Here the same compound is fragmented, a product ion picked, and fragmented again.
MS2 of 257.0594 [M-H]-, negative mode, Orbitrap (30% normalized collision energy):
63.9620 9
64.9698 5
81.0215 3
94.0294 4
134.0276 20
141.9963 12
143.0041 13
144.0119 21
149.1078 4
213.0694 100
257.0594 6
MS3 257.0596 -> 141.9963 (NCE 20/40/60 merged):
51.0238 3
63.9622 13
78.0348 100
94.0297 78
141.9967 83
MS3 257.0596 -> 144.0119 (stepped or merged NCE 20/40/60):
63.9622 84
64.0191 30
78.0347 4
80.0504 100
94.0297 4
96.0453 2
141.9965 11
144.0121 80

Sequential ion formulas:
C10H13N2O4S- -(C5H9NO2)-> C5H4NO2S-
C10H13N2O4S- -(C5H7NO2)-> C5H6NO2S-
What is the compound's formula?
C10H14N2O4S
Top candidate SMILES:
Cn1cc(S(=O)(=O)N2CCCC2)cc1C(=O)O
